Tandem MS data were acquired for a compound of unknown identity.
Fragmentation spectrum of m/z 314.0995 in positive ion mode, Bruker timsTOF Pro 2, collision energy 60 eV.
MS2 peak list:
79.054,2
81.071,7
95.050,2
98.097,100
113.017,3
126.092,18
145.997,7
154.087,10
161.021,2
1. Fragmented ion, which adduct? [M+H]+
2. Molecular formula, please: C13H19N3O2S2
3. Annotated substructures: amide; lactam; thioether; thiazole
4. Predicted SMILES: CSc1sc(NC(=O)CN2CCCCCC2=O)nc1C
